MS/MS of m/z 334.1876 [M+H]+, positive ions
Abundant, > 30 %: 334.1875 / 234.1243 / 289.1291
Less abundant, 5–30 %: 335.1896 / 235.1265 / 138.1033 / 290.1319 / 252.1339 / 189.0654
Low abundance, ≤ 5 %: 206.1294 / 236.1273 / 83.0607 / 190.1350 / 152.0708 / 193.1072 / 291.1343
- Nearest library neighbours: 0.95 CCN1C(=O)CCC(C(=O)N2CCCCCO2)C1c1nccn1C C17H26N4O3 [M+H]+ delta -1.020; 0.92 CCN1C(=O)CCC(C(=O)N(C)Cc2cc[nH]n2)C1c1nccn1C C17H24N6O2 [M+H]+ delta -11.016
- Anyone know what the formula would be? C16H23N5O3
- Enter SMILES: CCN1C(=O)CCC(C(=O)N2CCNC(=O)C2)C1c1nccn1C
- Which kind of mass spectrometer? Bruker timsTOF Pro 2
- CE: 20 eV
- CCS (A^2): 173.3
